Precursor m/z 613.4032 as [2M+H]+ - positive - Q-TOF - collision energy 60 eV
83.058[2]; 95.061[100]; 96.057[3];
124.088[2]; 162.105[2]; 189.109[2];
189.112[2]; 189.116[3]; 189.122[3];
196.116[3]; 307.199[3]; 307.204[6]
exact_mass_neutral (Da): 306.1968
Suggest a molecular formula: C15H23FN6
Proposed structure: Cn1cncc1CNCC1CC(F)CN1Cc1ccnn1C
